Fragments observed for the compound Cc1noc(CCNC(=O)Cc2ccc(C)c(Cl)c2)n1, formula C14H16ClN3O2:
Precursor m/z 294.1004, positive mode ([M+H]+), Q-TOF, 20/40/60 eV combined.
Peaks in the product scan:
Abundant (30-100%): 111.0559 / 139.0316 / 184.0532
Less abundant (5-30%): 77.0391 / 99.0558 / 103.0547 / 128.0825
